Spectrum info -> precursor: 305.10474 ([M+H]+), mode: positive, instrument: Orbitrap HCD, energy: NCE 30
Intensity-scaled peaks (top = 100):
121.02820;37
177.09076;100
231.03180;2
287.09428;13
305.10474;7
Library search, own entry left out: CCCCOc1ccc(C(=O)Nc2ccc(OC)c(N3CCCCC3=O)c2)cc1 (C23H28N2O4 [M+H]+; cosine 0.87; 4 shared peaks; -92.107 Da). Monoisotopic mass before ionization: 304.0979. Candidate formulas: C16H17ClN2O2 (-1.3 ppm), C10H18F2O8 (+1.6 ppm), C12H15F3N4S (+1.7 ppm), C8H19Cl2FN6O (-2.2 ppm); 24 CHNOPSFCl formulas within 5 ppm. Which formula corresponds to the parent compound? C16H17ClN2O2. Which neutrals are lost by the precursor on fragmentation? H2O (water) to 287.09428. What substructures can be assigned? amide, benzene ring, pyridine, aryl chloride. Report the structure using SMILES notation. N(C(=O)c1ccc(OCCCC)cc1)c1ccc(Cl)cn1.
